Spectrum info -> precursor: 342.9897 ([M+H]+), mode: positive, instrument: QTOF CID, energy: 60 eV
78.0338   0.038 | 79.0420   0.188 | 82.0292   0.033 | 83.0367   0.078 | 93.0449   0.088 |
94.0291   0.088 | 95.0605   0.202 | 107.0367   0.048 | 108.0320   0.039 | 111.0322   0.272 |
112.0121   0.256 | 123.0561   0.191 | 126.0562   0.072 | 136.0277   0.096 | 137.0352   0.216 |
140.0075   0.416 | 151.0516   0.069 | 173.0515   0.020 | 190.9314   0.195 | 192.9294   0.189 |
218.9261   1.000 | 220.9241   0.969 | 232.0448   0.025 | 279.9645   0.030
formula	C13H9BrF2N2O2
smiles	COc1ccncc1NC(=O)c1c(F)cc(Br)cc1F
